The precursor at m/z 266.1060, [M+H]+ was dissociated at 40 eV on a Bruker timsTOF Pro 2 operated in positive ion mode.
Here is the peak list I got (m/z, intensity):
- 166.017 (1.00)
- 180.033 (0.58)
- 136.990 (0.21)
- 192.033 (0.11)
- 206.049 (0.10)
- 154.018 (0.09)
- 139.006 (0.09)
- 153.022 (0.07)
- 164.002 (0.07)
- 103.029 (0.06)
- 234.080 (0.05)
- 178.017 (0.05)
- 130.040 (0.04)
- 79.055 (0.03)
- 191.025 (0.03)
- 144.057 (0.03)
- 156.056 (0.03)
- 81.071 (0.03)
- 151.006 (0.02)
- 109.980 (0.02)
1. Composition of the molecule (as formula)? C13H16ClN3O
2. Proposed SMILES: n1cc(C#N)cc(Cl)c1N1CCC(COC)CC1
